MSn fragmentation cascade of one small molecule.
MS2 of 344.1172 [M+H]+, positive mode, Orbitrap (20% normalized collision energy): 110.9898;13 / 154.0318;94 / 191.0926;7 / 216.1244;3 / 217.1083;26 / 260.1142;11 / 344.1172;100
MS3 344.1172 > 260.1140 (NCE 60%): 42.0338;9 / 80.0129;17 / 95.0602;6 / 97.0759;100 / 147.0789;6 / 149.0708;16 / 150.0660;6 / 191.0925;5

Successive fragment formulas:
C16H18N5O2S+ -(C4H4S)-> C12H14N5O2+
Neutral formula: C16H17N5O2S. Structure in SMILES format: Cc1cc(C)n(-c2ccc(=O)n(CCNC(=O)c3cccs3)n2)n1.
